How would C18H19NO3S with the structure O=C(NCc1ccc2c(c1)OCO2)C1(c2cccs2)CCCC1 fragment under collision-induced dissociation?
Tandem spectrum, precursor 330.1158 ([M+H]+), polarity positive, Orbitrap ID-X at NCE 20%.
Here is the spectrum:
135.0438 1.000, 151.0574 0.687, 208.0793 0.254, 330.1160 0.059
